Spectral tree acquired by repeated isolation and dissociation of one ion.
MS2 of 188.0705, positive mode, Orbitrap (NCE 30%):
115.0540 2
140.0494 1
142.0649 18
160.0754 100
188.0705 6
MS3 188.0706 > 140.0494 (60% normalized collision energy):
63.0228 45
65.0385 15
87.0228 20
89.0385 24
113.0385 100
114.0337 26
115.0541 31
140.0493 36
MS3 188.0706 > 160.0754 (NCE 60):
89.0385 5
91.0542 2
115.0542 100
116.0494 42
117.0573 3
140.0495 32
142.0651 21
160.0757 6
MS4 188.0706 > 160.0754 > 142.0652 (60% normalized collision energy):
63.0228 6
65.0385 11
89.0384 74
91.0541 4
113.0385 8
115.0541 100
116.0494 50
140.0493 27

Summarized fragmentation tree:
C11H10NO2+ -(CH4O2)-> C10H6N+
C11H10NO2+ -(CO)-> C10H10NO+ -(H2O)-> C10H8N+
Adduct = [M+H]+
Formula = C11H9NO2
Smiles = Cc1cc(C(=O)O)nc2ccccc12
